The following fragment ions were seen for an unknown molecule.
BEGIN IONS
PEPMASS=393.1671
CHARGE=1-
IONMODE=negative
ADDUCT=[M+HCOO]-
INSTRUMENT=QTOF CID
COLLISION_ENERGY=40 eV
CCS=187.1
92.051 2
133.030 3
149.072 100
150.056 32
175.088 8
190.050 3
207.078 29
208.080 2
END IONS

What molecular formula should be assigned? C18H24N2O5. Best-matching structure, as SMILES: N(C)C(=O)c1cccc(OCC(=O)NC2CC(O)C23CCOCC3)c1.
